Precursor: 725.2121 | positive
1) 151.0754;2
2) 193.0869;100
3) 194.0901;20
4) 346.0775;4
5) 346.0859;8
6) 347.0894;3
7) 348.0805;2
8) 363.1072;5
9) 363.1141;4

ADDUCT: [2M+H]+
NEUTRAL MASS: 362.1033
FORMULA: C18H19ClN2O4
SMILES: COc1cc(CCC(=O)Nc2ccc(Cl)c(C(N)=O)c2)cc(OC)c1
NAME: 2-chloro-5-[3-(3,5-dimethoxyphenyl)propanamido]benzamide
INSTRUMENT: Bruker timsTOF Pro 2
COLLISION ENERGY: 40 eV
CCS: 245.5
